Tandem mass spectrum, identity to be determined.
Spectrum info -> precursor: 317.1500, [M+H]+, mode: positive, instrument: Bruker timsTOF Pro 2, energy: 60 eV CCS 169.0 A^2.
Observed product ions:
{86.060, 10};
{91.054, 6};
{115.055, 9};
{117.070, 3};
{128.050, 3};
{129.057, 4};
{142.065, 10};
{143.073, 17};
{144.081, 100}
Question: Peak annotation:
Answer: 144.081 C10H10N+; 143.073 C10H9N+; 142.065 C10H8N+; 115.055 C9H7+; 86.060 C4H8NO+
Question: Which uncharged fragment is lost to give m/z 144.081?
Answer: C7H11NO4
Question: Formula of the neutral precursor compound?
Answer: C17H20N2O4
Question: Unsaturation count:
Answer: 9
Question: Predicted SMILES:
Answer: Cc1cccc2c(CCC(=O)N3CCOCC3C(=O)O)c[nH]c12
Question: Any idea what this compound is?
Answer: 4-[3-(7-methyl-1H-indol-3-yl)propanoyl]morpholine-3-carboxylic acid
